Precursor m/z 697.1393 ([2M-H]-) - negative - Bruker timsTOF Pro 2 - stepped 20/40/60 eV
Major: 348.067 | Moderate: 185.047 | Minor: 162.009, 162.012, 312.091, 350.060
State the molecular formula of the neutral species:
C18H12ClN5O
Notes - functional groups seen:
amide, benzene ring, pyridine, aryl chloride
Connectivity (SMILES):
O=C(Nc1cccc(-c2nnc[nH]2)c1)c1ccc(Cl)c2cccnc12
